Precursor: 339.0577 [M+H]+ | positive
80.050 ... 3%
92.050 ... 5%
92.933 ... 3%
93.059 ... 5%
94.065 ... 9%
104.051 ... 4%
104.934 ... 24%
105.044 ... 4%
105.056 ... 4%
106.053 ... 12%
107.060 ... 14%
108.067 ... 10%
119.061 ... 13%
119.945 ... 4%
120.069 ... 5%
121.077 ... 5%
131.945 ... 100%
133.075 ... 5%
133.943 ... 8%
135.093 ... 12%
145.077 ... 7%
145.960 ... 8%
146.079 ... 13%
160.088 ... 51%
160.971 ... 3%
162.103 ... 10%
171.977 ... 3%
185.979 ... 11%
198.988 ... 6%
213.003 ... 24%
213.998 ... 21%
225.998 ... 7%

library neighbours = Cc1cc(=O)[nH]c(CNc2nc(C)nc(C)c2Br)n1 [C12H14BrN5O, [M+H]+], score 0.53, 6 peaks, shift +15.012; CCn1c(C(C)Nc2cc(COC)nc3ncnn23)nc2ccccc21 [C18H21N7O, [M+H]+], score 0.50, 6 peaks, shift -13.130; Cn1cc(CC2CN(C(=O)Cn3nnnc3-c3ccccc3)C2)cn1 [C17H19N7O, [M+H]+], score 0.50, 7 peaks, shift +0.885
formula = C12H15BrN6O
smiles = Cc1nc(C)c(Br)c(N2CC(n3cc(CO)nn3)C2)n1
instrument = Bruker timsTOF Pro 2
collision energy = 60 eV
